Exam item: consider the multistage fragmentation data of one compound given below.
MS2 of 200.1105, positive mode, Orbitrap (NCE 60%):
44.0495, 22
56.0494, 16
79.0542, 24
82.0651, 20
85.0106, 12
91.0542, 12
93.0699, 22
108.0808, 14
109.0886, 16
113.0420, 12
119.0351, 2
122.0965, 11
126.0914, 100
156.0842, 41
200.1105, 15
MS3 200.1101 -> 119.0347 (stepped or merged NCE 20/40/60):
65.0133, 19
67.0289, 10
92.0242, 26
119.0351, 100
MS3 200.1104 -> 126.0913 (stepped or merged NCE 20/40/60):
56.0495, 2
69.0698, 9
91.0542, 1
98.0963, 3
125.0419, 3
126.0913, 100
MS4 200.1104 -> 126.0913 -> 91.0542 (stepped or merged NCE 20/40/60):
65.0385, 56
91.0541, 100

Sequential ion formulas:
C10H18NOS+ -(C3H6S)-> C7H12NO+ -(H5NO)-> C7H7+
1. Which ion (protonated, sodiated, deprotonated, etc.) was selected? [M+H]+
2. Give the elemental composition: C10H17NOS
3. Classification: Azaspirodecane derivatives
4. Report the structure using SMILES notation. CC1OC2(CS1)CN1CCC2CC1
5. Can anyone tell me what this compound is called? Cevimeline
